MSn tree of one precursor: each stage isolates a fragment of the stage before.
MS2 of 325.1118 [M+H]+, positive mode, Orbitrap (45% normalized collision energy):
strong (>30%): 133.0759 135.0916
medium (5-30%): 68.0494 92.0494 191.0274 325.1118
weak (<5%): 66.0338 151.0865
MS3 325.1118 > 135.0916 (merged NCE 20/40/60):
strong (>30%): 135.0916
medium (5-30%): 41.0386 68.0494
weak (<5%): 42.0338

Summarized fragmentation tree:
C17H17N4OS+ -(C9H6N2OS)-> C8H11N2+
{"formula": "C17H16N4OS", "smiles": "Cc1cc(C(=O)Nc2nc3c(C)cccc3s2)nc(C2CC2)n1", "name": "2-cyclopropyl-6-methyl-N-(4-methyl-1,3-benzothiazol-2-yl)pyrimidine-4-carboxamide"}
